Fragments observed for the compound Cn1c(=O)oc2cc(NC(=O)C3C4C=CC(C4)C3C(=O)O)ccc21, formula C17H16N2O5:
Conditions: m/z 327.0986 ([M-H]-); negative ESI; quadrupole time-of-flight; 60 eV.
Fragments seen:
148.028 (28, C7H4N2O2-), 161.035 (3, C8H5N2O2-), 174.042 (2), 175.015 (100, C8H3N2O3-), 201.032 (27, C10H5N2O3-), 202.038 (14, C10H6N2O3-)
